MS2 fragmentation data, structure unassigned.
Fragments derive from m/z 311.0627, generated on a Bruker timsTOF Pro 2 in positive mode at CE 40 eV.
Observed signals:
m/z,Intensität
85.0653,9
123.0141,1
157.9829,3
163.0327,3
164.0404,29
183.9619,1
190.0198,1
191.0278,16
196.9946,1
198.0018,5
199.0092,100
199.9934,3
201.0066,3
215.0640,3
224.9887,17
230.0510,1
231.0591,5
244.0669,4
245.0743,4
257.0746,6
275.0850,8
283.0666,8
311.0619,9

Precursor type [M+H]+; M(neutral) = 311.0627 - 1.0073 = 310.0554 Da.
Note: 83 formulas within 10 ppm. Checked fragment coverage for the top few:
C9H18ClF2O5P +1.9 ppm, 87%
C14H15ClN2O2S +3.7 ppm, 94%
C7H14F3N2O6P +4.1 ppm, 86%
C13H15N2O3PS +4.3 ppm, 88%
Discriminating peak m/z 275.0850: C14H15ClN2O2S explains as C14H15N2O2S+; C13H15N2O3PS has no candidate.
Highest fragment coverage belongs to C14H15ClN2O2S, which deviates by +3.7 ppm and has RDBE 8.
MS2 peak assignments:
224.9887 C9H6ClN2OS+, loss of C5H10O
199.0092 C8H8ClN2S+, loss of C6H8O2
191.0278 C9H7N2OS+, loss of C5H9ClO
164.0404 C8H8N2S+, loss of C6H8ClO2
85.0653 C5H9O+, loss of C9H7ClN2OS
Fragment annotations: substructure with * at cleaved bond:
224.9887 *C(=O)Nc1cc2sc(C)nc2cc1Cl
199.0092 *Nc1cc2sc(C)nc2cc1Cl
191.0278 *C(=O)Nc1cc2sc(C)nc2cc1*
164.0404 *Nc1cc2sc(C)nc2cc1*
Final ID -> Cc1nc2cc(Cl)c(NC(=O)C3(C)CCCO3)cc2s1 | C14H15ClN2O2S
